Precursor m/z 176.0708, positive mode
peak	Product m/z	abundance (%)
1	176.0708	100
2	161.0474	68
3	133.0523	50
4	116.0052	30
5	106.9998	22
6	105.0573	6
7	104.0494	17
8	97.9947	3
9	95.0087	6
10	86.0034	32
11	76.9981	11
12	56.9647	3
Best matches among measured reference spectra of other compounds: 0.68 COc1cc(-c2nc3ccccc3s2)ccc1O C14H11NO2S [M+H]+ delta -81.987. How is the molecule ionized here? [M+H]+. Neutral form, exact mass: 175.0633. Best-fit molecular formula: C10H9NO2. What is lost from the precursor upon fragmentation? CH3 (a methyl radical) to 161.0474. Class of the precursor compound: Isoquinolines and derivatives / Isoquinolones and derivatives. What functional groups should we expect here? methoxy, benzene ring, pyridine. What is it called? 4-methoxy-2h-isoquinolin-1-one. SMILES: COc1c[nH]c(=O)c2ccccc12. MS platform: Orbitrap ID-X. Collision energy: NCE 20/45/60 merged.
